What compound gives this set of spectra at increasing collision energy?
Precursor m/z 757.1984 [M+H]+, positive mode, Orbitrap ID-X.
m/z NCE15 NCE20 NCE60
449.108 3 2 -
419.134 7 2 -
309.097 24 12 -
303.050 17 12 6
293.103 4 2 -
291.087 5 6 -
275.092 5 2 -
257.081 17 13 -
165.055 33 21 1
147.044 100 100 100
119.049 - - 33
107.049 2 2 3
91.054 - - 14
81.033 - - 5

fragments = 309.097 C15H17O7+; 303.050 C15H11O7+; 257.081 C15H13O4+; 165.055 C9H9O3+; 147.044 C9H7O2+; 119.049 C8H7O+; 91.054 C7H7+
formula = C36H36O18
np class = Shikimates and Phenylpropanoids; Flavonoids; Flavonols
name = Quercetin 3-O-[2''-O-(6'''-O-p-coumaroyl)-b-D-glucopyranosyl]-a-L-rhamnopyranoside
smiles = CC1OC(Oc2c(-c3ccc(O)c(O)c3)oc3cc(O)cc(O)c3c2=O)C(OC2OC(COC(=O)C=Cc3ccc(O)cc3)C(O)C(O)C2O)C(O)C1O
main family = Ginkgoaceae
